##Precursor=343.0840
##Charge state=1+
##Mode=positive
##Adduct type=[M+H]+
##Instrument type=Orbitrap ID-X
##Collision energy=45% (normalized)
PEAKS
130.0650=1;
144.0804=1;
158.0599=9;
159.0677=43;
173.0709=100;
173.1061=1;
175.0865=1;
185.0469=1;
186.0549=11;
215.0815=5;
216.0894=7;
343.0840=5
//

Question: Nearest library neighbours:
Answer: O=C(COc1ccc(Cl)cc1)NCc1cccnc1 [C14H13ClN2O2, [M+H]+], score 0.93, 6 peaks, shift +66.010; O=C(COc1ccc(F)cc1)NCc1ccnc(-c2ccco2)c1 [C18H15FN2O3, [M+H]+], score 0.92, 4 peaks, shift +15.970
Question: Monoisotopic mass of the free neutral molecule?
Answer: 342.0771
Question: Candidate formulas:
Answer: C18H15ClN2O3 (-1.2 ppm), C15H18O7S (-1.8 ppm), C10H18F4O6S (+2.1 ppm), C13H15ClF4N2O2 (+2.6 ppm); 48 CHNOPSFCl formulas within 5 ppm
Question: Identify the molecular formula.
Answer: C18H15ClN2O3
Question: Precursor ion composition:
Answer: C18H16ClN2O3+
Question: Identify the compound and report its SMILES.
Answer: O=C(COc1ccc(Cl)cc1)NCc1cncc(-c2ccco2)c1
